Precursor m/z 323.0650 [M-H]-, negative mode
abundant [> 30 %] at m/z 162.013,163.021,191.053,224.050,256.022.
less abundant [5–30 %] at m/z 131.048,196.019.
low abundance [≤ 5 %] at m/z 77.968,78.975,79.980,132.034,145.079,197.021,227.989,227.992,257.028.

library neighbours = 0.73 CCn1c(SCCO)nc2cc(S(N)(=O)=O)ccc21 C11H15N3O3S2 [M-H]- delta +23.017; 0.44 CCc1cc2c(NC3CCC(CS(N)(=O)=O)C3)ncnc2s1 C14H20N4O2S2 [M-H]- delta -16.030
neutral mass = 324.0715
formula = C13H16N4O2S2
precursor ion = C13H15N4O2S2-
fragments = 256.022 C9H10N3O2S2-; 224.050 C9H10N3O2S-; 196.019 C7H6N3O2S-; 162.013 C7H4N3S-
smiles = CCn1c(SCCCC#N)nc2cc(S(N)(=O)=O)ccc21
instrument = Bruker timsTOF Pro 2
collision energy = 40 eV
ccs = 186.1
